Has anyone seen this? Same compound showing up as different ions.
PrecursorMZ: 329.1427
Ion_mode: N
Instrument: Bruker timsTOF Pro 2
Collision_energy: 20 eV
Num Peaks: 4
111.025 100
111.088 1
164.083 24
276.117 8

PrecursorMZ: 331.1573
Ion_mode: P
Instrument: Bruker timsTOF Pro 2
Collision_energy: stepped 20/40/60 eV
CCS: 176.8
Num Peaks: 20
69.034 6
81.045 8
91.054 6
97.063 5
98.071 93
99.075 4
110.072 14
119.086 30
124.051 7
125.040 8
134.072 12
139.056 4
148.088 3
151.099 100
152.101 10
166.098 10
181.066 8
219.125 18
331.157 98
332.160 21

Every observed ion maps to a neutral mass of 330.1500 from 329.1427 as [M-H]-; 330.1500 from 331.1573 as [M+H]+.
Formula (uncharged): C17H19FN4O2. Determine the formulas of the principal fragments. from the [M-H]- precursor, 276.117 C14H15FN3O2-; 164.083 C8H10N3O-; 111.025 C6H4FO-. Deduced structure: C(CCOc1ccccc1F)C(=O)Nc1cc(C)nn1CCC#N.
